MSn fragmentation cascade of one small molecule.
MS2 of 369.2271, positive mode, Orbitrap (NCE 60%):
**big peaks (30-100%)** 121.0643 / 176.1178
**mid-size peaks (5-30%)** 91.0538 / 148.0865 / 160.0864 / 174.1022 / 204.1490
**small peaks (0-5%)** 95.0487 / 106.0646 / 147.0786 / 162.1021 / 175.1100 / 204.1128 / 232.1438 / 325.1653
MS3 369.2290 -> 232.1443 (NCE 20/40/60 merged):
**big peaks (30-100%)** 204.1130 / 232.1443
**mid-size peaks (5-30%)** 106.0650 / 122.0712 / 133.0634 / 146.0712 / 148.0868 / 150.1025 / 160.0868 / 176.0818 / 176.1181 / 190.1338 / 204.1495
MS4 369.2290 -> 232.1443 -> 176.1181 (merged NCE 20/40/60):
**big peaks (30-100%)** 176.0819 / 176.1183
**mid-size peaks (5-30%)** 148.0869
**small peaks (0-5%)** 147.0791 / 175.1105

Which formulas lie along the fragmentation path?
C21H29N4O2+ -(C8H11NO)-> C13H18N3O+ -(C3H4O)-> C10H14N3+
{"adduct": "[M+H]+", "formula": "C21H28N4O2", "smiles": "C1c2cnc(N(CC)CC)nc2CCC1C(=O)NCc1cccc(OC)c1", "name": "2-(DIETHYLAMINO)-N-[(3-METHOXYPHENYL)METHYL]-5,6,7,8-TETRAHYDROQUINAZOLINE-6-CARBOXAMIDE"}
